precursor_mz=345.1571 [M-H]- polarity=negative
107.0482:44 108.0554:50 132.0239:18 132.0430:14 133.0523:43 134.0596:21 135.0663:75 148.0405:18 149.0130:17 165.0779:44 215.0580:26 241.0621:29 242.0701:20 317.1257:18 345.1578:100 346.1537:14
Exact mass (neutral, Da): 346.1641. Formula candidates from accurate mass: C17H22N4O4 (+0.8 ppm), C18H18N8 (-3.1 ppm), C16H26O8 (+4.6 ppm), C15H29F3OS2 (+9.2 ppm); 54 CHNOPSFCl formulas within 10 ppm. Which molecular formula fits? C17H22N4O4. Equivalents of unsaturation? 9. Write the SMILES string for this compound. COc1cc(CN2CC(OC)C(c3c[nH]nn3)C2)cc2c1OCCO2. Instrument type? Bruker timsTOF Pro 2. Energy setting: 40 eV. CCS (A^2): 187.2.
